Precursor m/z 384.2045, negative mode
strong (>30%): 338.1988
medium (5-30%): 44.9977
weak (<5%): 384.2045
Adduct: [M+HCOO]-
Neutral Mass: 339.2059
Candidate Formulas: C16H34FNOS2 (-0.8 ppm), C19H25N5O (+1.1 ppm), C15H30FNO6 (+1.7 ppm), C19H33NS2 (+2.5 ppm), C17H30N3O2P (-3.7 ppm); 11 CHNOPSFCl formulas within 5 ppm
Formula: C19H25N5O
Precursor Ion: C20H26N5O3-
Fragments: 338.1988 C19H24N5O-
Smiles: Cc1ccc(Nc2cccc(C(=O)NCC3(C)CCNCC3)c2)nn1
Instrument: Orbitrap ID-X
Collision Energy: 15% (normalized)
